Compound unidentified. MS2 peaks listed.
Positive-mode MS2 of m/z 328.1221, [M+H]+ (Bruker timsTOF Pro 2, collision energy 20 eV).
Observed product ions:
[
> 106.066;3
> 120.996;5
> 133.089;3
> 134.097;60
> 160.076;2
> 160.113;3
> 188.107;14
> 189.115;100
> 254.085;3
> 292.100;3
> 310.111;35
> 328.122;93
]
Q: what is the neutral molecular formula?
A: C15H21NO5S
Q: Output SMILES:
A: CC(C(=O)N1CCCc2ccccc21)S(=O)(=O)CC(O)CO
Q: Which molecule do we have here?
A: 2-(2,3-dihydroxypropanesulfonyl)-1-(1,2,3,4-tetrahydroquinolin-1-yl)propan-1-one
